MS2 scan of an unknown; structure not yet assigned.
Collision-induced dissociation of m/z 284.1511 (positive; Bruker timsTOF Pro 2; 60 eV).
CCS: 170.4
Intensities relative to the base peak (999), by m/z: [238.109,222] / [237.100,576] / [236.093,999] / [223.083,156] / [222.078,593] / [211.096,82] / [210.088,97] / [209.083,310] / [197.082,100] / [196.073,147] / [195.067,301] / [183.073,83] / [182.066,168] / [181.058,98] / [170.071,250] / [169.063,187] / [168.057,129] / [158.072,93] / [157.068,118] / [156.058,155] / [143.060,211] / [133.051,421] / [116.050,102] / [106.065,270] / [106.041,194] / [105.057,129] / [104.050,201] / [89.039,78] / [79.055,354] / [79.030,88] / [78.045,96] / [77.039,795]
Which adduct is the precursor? [M+H]+. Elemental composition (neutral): C15H17N5O. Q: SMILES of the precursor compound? CCOCc1cccc(Nc2ncnc3c2ncn3C)c1.
